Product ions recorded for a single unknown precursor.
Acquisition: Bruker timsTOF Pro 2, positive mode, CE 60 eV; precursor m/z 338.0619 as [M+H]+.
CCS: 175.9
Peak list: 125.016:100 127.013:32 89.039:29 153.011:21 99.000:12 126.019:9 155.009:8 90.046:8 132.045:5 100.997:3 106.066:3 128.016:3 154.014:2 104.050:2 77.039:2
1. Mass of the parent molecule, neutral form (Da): 337.0539
2. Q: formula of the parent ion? C16H17ClNO3S+
3. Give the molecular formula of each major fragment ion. 153.011 C8H6ClO+, 125.016 C7H6Cl+, 89.039 C7H5+
4. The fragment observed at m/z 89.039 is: C7H5+
5. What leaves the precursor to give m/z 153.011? C8H11NO2S
6. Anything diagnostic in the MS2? 125.016 = chlorobenzyl
7. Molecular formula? C16H16ClNO3S
8. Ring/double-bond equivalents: 9
9. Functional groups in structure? amide; sulfone; benzene ring; aryl chloride
10. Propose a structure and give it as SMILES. Cc1cc(C(=O)Nc2ccccc2CS(C)(=O)=O)ccc1Cl
